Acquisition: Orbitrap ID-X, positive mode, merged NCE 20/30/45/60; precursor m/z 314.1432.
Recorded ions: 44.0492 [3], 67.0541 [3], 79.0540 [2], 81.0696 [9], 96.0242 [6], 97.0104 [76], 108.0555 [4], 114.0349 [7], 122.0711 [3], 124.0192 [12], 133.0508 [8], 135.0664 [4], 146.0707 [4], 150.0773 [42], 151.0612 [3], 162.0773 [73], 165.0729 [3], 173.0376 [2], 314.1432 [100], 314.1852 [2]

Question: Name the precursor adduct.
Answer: [M+H]+
Question: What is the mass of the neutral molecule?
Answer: 313.1361
Question: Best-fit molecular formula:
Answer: C16H19N5S
Question: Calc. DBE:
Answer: 10
Question: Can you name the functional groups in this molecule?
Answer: aniline nitrogen, thiophene, imidazole, pyrimidine
Question: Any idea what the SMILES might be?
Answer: Cn1cnc2c(NCC3(c4ccsc4)CCCC3)ncnc21
